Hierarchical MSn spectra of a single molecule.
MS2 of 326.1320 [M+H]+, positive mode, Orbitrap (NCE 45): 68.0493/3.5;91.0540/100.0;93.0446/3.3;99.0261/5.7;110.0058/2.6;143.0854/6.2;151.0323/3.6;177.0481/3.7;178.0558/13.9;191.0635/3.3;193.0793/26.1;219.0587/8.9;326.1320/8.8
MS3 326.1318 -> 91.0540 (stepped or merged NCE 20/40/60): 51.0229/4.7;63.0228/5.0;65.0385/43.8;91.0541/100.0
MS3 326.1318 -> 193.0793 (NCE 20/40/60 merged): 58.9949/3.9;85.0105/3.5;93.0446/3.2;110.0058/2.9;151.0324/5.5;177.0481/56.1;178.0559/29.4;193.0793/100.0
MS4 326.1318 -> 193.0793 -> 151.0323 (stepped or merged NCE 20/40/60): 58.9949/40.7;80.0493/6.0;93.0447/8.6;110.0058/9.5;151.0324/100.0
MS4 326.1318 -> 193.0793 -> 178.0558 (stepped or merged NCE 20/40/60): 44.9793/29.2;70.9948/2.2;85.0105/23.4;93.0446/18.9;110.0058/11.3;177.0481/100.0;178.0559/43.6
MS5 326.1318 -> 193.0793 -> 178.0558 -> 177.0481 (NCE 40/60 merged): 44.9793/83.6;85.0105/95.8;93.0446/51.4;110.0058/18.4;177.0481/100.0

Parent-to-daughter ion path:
C18H20N3OS+ -(C11H13N3OS)-> C7H7+
C18H20N3OS+ -(C8H7NO)-> C10H13N2S+ -(C3H6)-> C7H7N2S+
C18H20N3OS+ -(C8H7NO)-> C10H13N2S+ -(CH3)-> C9H10N2S+ -(H)-> C9H9N2S+
{"formula": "C18H19N3OS", "smiles": "CC(C)c1nc(-n2cccc2)sc1C(=O)NCc1ccccc1", "name": "N-BENZYL-4-(PROPAN-2-YL)-2-(1H-PYRROL-1-YL)-1,3-THIAZOLE-5-CARBOXAMIDE"}
